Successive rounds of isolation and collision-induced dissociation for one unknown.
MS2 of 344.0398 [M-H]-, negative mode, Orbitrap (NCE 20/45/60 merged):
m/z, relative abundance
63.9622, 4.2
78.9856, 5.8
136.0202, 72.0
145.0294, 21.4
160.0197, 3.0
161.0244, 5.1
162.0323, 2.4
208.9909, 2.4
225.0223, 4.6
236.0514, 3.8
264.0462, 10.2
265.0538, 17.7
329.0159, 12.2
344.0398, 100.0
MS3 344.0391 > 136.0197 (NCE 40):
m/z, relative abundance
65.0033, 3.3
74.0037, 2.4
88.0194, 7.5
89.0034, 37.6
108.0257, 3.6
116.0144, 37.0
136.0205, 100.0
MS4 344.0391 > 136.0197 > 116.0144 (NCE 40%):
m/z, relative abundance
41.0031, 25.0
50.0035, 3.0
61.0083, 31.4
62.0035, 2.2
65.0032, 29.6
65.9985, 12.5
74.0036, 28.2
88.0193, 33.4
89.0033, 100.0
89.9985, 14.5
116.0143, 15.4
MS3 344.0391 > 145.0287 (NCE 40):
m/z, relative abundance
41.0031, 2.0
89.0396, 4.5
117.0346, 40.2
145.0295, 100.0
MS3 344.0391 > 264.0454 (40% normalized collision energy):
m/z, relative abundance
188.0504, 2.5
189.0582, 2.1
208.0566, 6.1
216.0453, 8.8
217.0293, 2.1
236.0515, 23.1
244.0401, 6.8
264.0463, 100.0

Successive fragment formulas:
C17H11FNO4S- -(C8H6FNO2S)-> C9H5O2-
C17H11FNO4S- -(CH4O2S)-> C16H7FNO2-
- State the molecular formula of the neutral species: C17H12FNO4S
- Propose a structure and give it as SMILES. CS(=O)(=O)c1ccc(Oc2cc(F)cc(C#N)c2)c2c1C(=O)CC2
